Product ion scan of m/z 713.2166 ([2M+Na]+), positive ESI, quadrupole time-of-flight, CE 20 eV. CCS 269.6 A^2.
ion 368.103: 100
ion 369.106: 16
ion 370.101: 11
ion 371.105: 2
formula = C19H20ClNO3
